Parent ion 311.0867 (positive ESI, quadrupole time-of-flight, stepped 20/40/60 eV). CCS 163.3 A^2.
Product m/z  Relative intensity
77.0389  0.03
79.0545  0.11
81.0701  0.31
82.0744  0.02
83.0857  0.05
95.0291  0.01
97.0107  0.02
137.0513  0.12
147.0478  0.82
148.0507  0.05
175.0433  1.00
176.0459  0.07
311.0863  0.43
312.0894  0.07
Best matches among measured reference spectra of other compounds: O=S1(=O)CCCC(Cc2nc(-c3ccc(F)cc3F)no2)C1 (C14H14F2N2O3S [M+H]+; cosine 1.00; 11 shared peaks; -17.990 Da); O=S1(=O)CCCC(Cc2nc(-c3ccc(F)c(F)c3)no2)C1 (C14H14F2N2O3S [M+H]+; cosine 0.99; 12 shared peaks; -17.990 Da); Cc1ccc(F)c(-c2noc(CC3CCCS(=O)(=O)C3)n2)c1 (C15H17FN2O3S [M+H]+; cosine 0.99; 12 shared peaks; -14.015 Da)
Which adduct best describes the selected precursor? [M+H]+
Determine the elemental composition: C14H15FN2O3S
Do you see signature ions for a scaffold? 77.0389 = phenyl
Molecular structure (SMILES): O=S1(=O)CCCC(Cc2nc(-c3ccccc3F)no2)C1
